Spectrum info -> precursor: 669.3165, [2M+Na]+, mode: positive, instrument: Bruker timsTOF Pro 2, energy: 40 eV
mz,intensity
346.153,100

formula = C19H21N3O2
